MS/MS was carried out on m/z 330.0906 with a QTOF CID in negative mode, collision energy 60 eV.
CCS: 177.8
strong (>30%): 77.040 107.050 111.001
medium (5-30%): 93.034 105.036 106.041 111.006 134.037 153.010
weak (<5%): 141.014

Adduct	[M-H]-
Candidate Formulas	C18H18ClNO3 (+1.1 ppm), C10H16F3N3O6 (-3.8 ppm), C12H13N9OS (+4.5 ppm), C16H15ClFN5 (-6.4 ppm); 70 CHNOPSFCl formulas within 10 ppm
Formula	C18H18ClNO3
Smiles	O=C(Cc1ccc(O)cc1)N1CCOC(c2cccc(Cl)c2)C1
